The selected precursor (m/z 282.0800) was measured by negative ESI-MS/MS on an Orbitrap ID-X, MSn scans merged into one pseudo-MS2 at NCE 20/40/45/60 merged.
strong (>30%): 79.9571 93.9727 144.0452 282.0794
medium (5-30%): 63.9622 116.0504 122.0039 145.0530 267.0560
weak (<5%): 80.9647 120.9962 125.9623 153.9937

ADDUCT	[M]-
FORMULA	C13H16NO4S+
FRAGMENTS	144.0452 C9H6NO-; 116.0504 C8H6N-; 93.9727 CH2O3S-; 79.9571 O3S-; 63.9622 O2S-
GROUPS	methoxy, sulfonic acid, benzene ring, pyridine
SMILES	S(=O)(=O)(O)CCC[n+]1cccc2cc(OC)ccc21
